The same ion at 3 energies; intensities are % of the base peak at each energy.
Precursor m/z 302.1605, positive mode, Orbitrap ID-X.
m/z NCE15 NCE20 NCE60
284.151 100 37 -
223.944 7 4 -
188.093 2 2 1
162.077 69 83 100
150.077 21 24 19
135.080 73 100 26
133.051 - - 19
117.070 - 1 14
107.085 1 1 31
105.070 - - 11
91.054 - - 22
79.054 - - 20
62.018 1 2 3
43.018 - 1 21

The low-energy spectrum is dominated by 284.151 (C15H18N5O+), the high-energy spectrum by 162.077 (C7H8N5+).
1. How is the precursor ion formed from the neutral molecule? [M+H]+
2. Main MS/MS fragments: 284.151 C15H18N5O+, 162.077 C7H8N5+, 150.077 C6H8N5+, 135.080 C9H11O+, 133.051 C6H5N4+, 117.070 C9H9+, 107.085 C8H11+, 105.070 C8H9+
3. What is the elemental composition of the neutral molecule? C15H19N5O2
4. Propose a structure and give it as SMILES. Cc1cc(C(O)CCNc2ncnc3c2ncn3C)c(C)o1
